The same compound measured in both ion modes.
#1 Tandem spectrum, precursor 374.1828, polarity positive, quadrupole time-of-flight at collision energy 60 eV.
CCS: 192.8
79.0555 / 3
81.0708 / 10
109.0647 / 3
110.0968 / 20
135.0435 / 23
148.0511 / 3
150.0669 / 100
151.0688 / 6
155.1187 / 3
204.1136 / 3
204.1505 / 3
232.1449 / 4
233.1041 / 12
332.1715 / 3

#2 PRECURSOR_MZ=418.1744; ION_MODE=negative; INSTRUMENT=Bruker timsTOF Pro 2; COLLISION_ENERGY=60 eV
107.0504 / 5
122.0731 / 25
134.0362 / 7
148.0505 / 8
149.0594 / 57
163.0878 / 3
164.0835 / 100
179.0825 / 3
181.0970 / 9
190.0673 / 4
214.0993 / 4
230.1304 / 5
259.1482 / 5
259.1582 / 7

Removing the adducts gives 373.1755 from 374.1828 as [M+H]+; 373.1762 from 418.1744 as [M+HCOO]-.
FORMULA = C18H23N5O4
FRAGMENTS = from the [M+H]+ precursor, 233.1041 C11H13N4O2+; 150.0669 C7H8N3O+; 135.0435 C8H7O2+; 110.0968 C7H12N+; 81.0708 C6H9+
SMILES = CC(=O)N(C)c1ccc(NC(=O)N2CC(=O)NC(=O)C23CCCCC3)cn1
NAME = N-[6-(N-methylacetamido)pyridin-3-yl]-3,5-dioxo-1,4-diazaspiro[5.5]undecane-1-carboxamide
